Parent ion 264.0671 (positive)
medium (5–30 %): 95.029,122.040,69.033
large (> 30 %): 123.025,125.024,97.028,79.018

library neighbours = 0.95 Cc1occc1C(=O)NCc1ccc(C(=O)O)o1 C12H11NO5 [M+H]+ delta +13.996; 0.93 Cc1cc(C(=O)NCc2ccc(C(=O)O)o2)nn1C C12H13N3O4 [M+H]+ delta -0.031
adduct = [M+H]+
formula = C13H10FNO4
rdbe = 9
smiles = O=C(NCc1ccc(C(=O)O)o1)c1ccc(F)cc1
instrument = Bruker timsTOF Pro 2
collision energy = 40 eV
ccs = 157.3
